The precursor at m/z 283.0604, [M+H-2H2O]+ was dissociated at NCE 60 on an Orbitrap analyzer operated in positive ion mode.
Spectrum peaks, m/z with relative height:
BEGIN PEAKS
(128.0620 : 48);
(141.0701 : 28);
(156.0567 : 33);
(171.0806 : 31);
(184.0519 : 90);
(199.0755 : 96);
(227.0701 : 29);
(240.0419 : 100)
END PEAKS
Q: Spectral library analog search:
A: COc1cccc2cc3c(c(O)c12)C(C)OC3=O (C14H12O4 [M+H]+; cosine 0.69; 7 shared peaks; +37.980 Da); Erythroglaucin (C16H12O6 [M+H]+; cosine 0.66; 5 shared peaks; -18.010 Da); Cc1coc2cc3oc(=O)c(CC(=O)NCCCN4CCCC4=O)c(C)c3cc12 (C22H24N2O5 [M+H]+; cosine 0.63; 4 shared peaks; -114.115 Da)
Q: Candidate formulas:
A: C16H14O7 (+0.9 ppm), C10H15N4O6P (+4.2 ppm), C15H9F3N4O (+4.4 ppm); 38 CHNOPSFCl formulas within 5 ppm
Q: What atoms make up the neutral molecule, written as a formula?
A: C16H14O7
Q: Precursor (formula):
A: C16H11O5+
Q: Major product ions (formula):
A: 240.0419 C14H8O4+, 227.0701 C14H11O3+, 199.0755 C13H11O2+
Q: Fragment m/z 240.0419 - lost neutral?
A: C2H3O
Q: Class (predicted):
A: Benzene and substituted derivatives / Benzophenones
Q: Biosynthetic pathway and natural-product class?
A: Polyketides / Aromatic polyketides / Benzophenones
Q: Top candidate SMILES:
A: COC(=O)c1cc(O)cc(O)c1C(=O)c1c(O)cc(C)cc1O
Q: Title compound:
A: methyl 2-(2,6-dihydroxy-4-methylbenzoyl)-3,5-dihydroxybenzoate
Q: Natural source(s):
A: Aspergillus wentii
